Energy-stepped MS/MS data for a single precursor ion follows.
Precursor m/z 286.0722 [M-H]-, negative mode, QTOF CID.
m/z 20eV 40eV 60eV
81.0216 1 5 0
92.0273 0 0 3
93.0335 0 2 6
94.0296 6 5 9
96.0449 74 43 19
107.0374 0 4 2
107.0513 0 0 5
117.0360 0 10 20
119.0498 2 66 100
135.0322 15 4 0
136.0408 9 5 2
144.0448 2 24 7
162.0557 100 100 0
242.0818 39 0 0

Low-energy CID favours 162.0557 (C9H8NO2-), whereas high-energy CID favours 119.0498 (C8H7O-).
formula	C15H13NO5
smiles	O=C(O)c1ccc(CNC(=O)C2Cc3ccccc3O2)o1
